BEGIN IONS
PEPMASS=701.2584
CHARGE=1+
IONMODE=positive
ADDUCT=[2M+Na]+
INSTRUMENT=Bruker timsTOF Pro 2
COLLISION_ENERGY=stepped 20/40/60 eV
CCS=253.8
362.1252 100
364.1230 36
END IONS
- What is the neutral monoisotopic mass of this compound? 339.1350
- Proposed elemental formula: C16H22ClN3O3
- State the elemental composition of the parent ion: C32H44Cl2N6NaO6+
